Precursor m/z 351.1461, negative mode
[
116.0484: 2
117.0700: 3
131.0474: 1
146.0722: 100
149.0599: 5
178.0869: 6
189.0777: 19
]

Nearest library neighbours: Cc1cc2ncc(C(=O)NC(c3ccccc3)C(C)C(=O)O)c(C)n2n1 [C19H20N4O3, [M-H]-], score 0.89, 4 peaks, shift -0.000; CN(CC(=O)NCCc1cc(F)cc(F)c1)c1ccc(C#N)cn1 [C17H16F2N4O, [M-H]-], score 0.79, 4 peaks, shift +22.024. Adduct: [M-H]-. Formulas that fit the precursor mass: C19H20N4O3 (-0.5 ppm), C12H20N10OS (-2.4 ppm), C14H29ClN4S2 (+3.3 ppm), C17H25N2O4P (-5.2 ppm), C14H26F2N4S2 (-9.4 ppm); 57 CHNOPSFCl formulas within 10 ppm. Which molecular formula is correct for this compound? C19H20N4O3. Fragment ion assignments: 189.0777 C9H9N4O-, 178.0869 C10H12NO2-, 149.0599 C9H9O2-, 146.0722 C8H8N3-, 117.0700 C9H9-. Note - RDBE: 12. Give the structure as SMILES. Cc1cc2ncc(C(=O)NCC(Cc3ccccc3)C(=O)O)c(C)n2n1. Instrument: Bruker timsTOF Pro 2. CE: 40 eV. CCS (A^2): 192.8.
